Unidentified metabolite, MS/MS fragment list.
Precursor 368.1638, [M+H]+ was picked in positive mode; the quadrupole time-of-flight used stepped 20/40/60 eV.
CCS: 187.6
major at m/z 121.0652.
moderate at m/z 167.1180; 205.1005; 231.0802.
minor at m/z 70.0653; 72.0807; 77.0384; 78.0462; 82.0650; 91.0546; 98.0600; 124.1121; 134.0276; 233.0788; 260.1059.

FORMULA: C17H25N3O4S
SMILES: COc1ccc(CNC(=O)N2CCC(S(=O)(=O)N3CCCC3)C2)cc1
